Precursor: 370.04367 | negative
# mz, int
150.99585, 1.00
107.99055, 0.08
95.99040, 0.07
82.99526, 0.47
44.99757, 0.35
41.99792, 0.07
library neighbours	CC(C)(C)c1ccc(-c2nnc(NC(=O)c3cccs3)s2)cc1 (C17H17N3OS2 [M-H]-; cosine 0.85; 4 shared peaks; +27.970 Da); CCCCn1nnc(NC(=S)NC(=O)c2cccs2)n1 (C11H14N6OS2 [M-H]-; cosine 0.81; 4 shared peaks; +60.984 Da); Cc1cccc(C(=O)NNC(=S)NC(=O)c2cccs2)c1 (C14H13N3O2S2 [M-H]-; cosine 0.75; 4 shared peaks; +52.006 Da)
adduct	[M-H]-
candidate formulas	C16H13N5O2S2 (-0.3 ppm), C13H17ClF2NO5P (+2.3 ppm), C20H12ClF2NO2 (-4.1 ppm); 81 CHNOPSFCl formulas within 5 ppm
formula	C16H13N5O2S2
fragments	41.99792 CNO-
groups	amide; thiophene; pyrazole
smiles	Cn1nccc1C(=O)NCc1ccc(-c2nc(-c3cccs3)no2)s1
name	1-METHYL-N-({5-[3-(THIOPHEN-2-YL)-1,2,4-OXADIAZOL-5-YL]THIOPHEN-2-YL}METHYL)-1H-PYRAZOLE-5-CARBOXAMIDE
instrument	Orbitrap ID-X
collision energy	60% (normalized)
